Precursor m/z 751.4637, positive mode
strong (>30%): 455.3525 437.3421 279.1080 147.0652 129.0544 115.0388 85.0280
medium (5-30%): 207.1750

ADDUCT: [M+H]+
FORMULA: C41H66O12
FRAGMENTS: 455.3525 C30H47O3+, 437.3421 C30H45O2+, 279.1080 C11H19O8+, 207.1750 C14H23O+, 147.0652 C6H11O4+, 129.0544 C6H9O3+, 115.0388 C5H7O3+, 85.0280 C4H5O2+
CLASS: Prenol lipids / Triterpenoids
GROUPS: carboxylic acid, alcohol, glycoside
NAME: alpha-Hederin
SMILES: CC1OC(OC2C(OC3CCC4(C)C(CCC5(C)C4CC=C4C6CC(C)(C)CCC6(C(=O)O)CCC45C)C3(C)CO)OCC(O)C2O)C(O)C(O)C1O
REPORTED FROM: Hedera helix, Kalopanax septemlobus, among others
INSTRUMENT: Orbitrap ID-X
COLLISION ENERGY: 15% (normalized)
